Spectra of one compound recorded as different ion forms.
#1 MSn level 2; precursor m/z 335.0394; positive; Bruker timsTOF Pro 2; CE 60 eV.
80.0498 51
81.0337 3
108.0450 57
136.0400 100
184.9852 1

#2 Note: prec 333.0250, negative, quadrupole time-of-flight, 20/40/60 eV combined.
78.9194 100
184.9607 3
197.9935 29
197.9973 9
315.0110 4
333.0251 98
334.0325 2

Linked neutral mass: 334.0321 from 335.0394 as [M+H]+; 334.0323 from 333.0250 as [M-H]-
formula	C15H15BrN2O2
fragments	from the [M+H]+ precursor, 136.0400 C7H6NO2+, 108.0450 C6H6NO+, 80.0498 C5H6N+
smiles	Cc1ccc(C(=O)N(C)c2ccc(Br)c(C)c2)c(=O)[nH]1
